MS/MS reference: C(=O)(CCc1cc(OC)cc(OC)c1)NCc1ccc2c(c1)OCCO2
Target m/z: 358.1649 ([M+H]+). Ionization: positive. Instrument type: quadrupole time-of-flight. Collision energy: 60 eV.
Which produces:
77.0394:53[C6H5+] 91.0552:30[C7H7+] 93.0331:4[C6H5O+] 93.0704:19[C7H9+] 103.0548:26[C8H7+] 105.0338:39[C7H5O+] 105.0702:5[C8H9+] 107.0501:9[C7H7O+] 121.0654:17[C8H9O+] 123.0447:10[C7H7O2+] 131.0502:7[C9H7O+] 149.0602:100[C9H9O2+] 151.0753:19[C9H11O2+] 165.0915:6[C10H13O2+]
